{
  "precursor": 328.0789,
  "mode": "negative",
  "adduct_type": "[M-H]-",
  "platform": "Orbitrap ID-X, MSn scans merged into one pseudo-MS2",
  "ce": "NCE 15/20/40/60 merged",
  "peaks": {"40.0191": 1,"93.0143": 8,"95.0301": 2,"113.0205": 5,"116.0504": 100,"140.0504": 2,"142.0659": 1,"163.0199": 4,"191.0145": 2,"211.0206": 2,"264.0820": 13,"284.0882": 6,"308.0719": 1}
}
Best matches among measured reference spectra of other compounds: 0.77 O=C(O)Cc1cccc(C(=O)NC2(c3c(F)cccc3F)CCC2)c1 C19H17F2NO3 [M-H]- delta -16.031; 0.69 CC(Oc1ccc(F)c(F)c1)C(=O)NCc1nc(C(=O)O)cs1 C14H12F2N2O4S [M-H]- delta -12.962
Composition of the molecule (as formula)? C18H13F2NO3
Chemical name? Mitochonic acid 5
Structure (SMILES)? Fc1cc(F)ccc1C(=O)CC(C(=O)O)c1c[nH]c2ccccc12
